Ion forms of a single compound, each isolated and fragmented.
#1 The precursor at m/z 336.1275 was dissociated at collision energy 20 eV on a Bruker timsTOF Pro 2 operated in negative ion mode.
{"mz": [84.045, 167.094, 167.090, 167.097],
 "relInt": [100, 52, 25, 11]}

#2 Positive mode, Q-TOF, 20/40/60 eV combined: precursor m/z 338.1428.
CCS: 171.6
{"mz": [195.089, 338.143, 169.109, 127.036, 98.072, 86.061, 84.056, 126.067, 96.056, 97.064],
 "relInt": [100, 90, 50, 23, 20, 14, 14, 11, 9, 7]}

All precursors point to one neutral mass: 337.1348 from 336.1275 as [M-H]-; 337.1355 from 338.1428 as [M+H]+.
1. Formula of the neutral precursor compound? C15H17F2N5O2
2. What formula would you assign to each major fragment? from the [M-H]- precursor, 167.094 C7H11N4O-, 84.045 C4H6NO-
3. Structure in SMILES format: n1ncn(C)c1C1CN(C(=O)NCc2cc(F)ccc2F)CCO1
